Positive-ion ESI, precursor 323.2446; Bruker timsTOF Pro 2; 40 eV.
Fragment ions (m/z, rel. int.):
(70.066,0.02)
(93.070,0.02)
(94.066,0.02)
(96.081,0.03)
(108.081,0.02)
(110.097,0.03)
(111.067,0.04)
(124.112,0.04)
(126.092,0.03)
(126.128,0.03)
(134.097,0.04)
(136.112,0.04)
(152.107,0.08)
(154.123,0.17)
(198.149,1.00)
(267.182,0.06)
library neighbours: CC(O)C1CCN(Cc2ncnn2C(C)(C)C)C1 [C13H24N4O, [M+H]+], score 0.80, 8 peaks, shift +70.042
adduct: [M+H]+
formula: C17H30N4O2
smiles: CCOC1CC(O)C12CCN(Cc1ncnn1C(C)(C)C)CC2
name: 7-[(1-tert-butyl-1H-1,2,4-triazol-5-yl)methyl]-3-ethoxy-7-azaspiro[3.5]nonan-1-ol
